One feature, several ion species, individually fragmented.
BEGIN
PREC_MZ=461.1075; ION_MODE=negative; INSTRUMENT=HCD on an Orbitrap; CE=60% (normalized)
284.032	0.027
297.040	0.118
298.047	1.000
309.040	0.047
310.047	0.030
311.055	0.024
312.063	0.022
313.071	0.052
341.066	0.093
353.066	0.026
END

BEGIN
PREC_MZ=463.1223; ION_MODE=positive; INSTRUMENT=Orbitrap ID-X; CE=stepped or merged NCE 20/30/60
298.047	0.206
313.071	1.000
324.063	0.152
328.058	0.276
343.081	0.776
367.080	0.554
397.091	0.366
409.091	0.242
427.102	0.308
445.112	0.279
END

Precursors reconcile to 462.1148 from 461.1075 as [M-H]-; 462.1150 from 463.1223 as [M+H]+.
FORMULA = C22H22O11
FRAGMENTS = from the [M+H]+ precursor, 427.102 C22H19O9+; 397.091 C21H17O8+; 367.080 C20H15O7+; 343.081 C18H15O7+; 313.071 C17H13O6+
CLASS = Phenylpropanoids and polyketides / Flavonoids
SMILES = COc1cc(-c2cc(=O)c3c(O)c(C4OC(CO)C(O)C(O)C4O)c(O)cc3o2)ccc1O
NAME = Isoscoparin
